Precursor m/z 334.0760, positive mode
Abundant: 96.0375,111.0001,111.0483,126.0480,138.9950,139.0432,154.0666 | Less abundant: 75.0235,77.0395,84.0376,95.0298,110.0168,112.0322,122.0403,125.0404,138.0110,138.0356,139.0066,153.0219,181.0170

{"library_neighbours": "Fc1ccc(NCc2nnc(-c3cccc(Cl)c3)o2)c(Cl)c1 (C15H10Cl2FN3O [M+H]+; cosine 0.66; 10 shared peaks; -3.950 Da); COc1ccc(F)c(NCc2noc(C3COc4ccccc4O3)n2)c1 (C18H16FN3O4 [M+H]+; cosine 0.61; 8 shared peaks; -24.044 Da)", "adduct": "[M+H]+", "candidate_formulas": "C17H11N5OS (+0.9 ppm), C16H13ClFN3O2 (+2.1 ppm), C16H16ClN3OS (-4.6 ppm), C11H19ClF2NO4P (-6.3 ppm), C17H16FNOS2 (+9.0 ppm); 76 CHNOPSFCl formulas within 10 ppm", "formula": "C16H13ClFN3O2", "fragments": "154.0666 C8H9FNO+, 138.0356 C7H5FNO+, 111.0483 C6H6FN+, 111.0001 C6H4Cl+, 96.0375 C6H5F+, 95.0298 C6H4F+, 84.0376 C5H5F+, 75.0235 C6H3+", "groups": "methoxy; aniline nitrogen; benzene ring; aryl fluoride; aryl chloride", "smiles": "COc1cc(F)cc(NCc2nnc(-c3ccc(Cl)cc3)o2)c1", "instrument": "Bruker timsTOF Pro 2", "collision_energy": "60 eV", "ccs": "181.7"}
